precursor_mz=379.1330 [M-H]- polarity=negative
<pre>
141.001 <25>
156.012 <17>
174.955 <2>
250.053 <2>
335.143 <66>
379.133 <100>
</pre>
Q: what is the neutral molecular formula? C18H24N2O5S. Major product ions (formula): 335.143 C17H23N2O3S-; 156.012 C6H6NO2S-; 141.001 C6H5O2S-. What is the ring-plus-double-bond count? 8. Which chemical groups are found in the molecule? carboxylic acid, amide, sulfonamide, benzene ring, piperidine. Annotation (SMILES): C=CCC(C)NC(=O)C1CCN(S(=O)(=O)c2ccc(C(=O)O)cc2)CC1. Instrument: Orbitrap ID-X. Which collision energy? 20% (normalized).
